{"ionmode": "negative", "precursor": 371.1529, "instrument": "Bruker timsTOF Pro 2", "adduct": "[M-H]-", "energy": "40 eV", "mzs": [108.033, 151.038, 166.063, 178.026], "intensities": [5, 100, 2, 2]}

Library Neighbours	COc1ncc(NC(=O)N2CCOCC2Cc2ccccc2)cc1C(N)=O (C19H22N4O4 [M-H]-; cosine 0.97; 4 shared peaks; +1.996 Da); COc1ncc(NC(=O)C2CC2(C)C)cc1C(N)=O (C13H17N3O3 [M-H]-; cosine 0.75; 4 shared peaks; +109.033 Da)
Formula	C19H21FN4O3
Precursor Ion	C19H20FN4O3-
Rdbe	11
Smiles	COc1ncc(NC(=O)N2CCCC2Cc2cccc(F)c2)cc1C(N)=O
